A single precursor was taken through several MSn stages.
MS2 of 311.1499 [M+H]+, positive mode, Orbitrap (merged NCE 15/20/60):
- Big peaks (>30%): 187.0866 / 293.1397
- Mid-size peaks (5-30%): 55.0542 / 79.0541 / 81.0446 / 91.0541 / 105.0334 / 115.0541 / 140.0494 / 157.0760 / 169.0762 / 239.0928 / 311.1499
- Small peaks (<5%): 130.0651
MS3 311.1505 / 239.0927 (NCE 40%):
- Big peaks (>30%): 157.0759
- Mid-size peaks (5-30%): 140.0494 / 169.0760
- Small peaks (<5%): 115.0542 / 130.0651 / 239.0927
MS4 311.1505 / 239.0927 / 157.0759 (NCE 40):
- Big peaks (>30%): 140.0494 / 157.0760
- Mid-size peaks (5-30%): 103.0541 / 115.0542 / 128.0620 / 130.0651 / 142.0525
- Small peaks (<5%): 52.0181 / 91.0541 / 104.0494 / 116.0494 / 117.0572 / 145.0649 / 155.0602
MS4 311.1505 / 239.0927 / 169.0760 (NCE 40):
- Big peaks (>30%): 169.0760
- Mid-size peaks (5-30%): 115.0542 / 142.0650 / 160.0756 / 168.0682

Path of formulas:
C17H19N4O2+, minus C4H8O gives C13H11N4O+, minus C3H2N2O gives C10H9N2+
C17H19N4O2+, minus C4H8O gives C13H11N4O+, minus C2H2N2O gives C11H9N2+
Neutral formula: C17H18N4O2. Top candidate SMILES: OC(c1ccccc1)c1cnn(Cc2nc(CC3CC3)no2)c1.
